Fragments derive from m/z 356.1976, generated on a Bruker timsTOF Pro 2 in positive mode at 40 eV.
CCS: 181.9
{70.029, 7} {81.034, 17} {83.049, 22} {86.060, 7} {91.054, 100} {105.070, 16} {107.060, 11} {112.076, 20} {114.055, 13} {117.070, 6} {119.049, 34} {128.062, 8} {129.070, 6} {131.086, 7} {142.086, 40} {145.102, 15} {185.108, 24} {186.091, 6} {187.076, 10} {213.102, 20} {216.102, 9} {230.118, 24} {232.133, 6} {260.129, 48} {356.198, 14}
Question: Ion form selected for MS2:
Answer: [M+H]+
Question: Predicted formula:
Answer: C20H25N3O3
Question: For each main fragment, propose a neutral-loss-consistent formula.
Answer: 260.129 C15H18NO3+, 230.118 C14H16NO2+, 142.086 C7H12NO2+, 119.049 C8H7O+, 91.054 C7H7+
Question: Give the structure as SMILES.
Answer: C1OCCN(C(=O)c2ccc(Cn3nc(C)cc3C)cc2)C12CCOC2
Question: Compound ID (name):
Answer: 6-{4-[(3,5-dimethyl-1H-pyrazol-1-yl)methyl]benzoyl}-2,9-dioxa-6-azaspiro[4.5]decane
